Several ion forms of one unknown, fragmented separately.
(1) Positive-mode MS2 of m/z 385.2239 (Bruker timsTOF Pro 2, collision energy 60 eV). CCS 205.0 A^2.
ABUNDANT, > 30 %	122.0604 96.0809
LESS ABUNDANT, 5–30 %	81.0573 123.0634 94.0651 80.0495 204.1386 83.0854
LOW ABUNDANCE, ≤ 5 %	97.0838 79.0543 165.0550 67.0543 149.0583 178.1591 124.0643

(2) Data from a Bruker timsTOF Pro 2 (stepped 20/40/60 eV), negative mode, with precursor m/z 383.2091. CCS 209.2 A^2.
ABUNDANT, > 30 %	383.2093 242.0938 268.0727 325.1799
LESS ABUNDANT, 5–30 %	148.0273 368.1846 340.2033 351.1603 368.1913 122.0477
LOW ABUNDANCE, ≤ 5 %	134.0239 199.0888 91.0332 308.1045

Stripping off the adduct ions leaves 384.2166 from 385.2239 as [M+H]+, 384.2164 from 383.2091 as [M-H]-.
{"formula": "C21H28N4O3", "fragments": "from the [M-H]- precursor, 368.1846 C20H24N4O3-; 351.1603 C20H21N3O3-; 340.2033 C20H26N3O2-; 268.0727 C14H10N3O3-; 148.0273 C7H4N2O2-", "smiles": "COc1ccc(NC(=O)c2cc(C)n(C3CCCCC3)c2C)cc1NC(N)=O"}
